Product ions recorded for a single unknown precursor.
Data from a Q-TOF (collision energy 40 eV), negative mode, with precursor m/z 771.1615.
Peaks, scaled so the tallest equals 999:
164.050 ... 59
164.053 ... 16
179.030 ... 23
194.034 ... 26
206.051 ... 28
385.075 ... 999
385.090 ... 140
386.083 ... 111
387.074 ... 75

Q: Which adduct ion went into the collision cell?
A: [2M-H]-
Q: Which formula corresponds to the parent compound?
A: C20H16ClFN2O3
Q: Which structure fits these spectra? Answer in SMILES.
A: CC(NC(=O)C1CC(=O)Nc2cc(F)ccc21)c1cc2cc(Cl)ccc2o1
Q: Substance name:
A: N-[1-(5-chloro-1-benzofuran-2-yl)ethyl]-7-fluoro-2-oxo-1,2,3,4-tetrahydroquinoline-4-carboxamide
